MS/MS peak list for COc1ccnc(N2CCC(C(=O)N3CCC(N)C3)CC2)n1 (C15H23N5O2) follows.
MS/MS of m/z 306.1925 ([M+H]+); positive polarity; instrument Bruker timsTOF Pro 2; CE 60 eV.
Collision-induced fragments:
```text
> 192.1138 ... 11
> 190.0982 ... 9
> 176.0824 ... 17
> 164.0825 ... 49
> 150.0668 ... 10
> 138.0672 ... 71
> 109.0404 ... 100
> 95.0616 ... 12
```
